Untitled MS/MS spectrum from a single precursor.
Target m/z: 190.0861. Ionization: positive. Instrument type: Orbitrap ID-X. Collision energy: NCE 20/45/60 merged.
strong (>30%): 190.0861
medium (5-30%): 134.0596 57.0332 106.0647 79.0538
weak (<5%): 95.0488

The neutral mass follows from [M+H-H2O]+ as 190.0861 + 17.0033 = 207.0894 Da.
4 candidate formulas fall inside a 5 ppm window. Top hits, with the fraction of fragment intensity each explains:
C11H13NO3 -0.7 ppm, 100%
C6H14ClN5O +3.4 ppm, 52%
C5H14N5O2P +4.2 ppm, 100%
Equal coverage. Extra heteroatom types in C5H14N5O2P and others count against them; C11H13NO3 stands (-0.7 ppm, RDBE 6).
Identify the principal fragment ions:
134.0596 C8H8NO+, loss of C3H4O
106.0647 C7H8N+, loss of C4H4O2
95.0488 C6H7O+, loss of C5H5NO
79.0538 C6H7+, loss of C5H5NO2
57.0332 C3H5O+, loss of C8H7NO
Bond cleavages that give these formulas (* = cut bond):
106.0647 *Nc1c(*)cccc1C
57.0332 *C(=O)CC
The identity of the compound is c1cc(C)c(NC(=O)CC)c(C(=O)O)c1, formula C11H13NO3.
